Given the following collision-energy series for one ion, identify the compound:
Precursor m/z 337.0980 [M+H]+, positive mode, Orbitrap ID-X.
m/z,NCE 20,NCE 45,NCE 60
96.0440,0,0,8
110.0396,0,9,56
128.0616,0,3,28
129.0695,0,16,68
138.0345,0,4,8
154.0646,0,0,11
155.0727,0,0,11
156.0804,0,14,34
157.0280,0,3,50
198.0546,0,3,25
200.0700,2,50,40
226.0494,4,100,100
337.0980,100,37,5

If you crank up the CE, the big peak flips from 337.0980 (C19H14FN2O3+) to 226.0494 (C13H8NO3+).
Formula	C19H13FN2O3
Name	N-(2-FLUOROPHENYL)-1-METHYL-4-OXO-1H,4H-CHROMENO[4,3-B]PYRROLE-2-CARBOXAMIDE
Smiles	Cn1c(C(=O)Nc2ccccc2F)cc2c(=O)oc3ccccc3c21
